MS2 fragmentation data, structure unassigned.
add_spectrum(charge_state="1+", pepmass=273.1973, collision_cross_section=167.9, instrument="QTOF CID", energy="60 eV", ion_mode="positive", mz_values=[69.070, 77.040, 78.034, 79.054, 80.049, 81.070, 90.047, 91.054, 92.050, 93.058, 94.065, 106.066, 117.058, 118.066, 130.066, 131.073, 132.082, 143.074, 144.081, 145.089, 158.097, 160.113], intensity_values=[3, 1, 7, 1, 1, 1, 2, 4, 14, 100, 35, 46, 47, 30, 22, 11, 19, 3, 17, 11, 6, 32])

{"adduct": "[M+H]+", "neutral_mass": "272.1889", "formula": "C17H24N2O", "rdbe": "7", "smiles": "O=C(NC(c1ccccn1)C1CCCC1)C1CCCC1"}
